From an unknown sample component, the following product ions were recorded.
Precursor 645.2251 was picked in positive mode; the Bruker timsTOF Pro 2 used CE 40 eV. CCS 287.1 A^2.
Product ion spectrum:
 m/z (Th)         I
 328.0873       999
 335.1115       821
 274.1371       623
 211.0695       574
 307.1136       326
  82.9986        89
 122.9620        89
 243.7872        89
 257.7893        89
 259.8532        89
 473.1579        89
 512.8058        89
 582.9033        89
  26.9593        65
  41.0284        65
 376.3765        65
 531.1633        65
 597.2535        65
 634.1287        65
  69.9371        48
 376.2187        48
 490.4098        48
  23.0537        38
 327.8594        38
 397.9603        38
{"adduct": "[2M+Na]+", "formula": "C15H21NO4S", "smiles": "O=C(O)C1(NC(=O)CCCc2ccc(C)s2)CCOCC1", "name": "4-[4-(5-methylthiophen-2-yl)butanamido]oxane-4-carboxylic acid"}
